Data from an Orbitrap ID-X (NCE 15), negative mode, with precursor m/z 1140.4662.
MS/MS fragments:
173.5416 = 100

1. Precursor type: [M+HCOO]-
2. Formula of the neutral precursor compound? C54H69N11O10S2
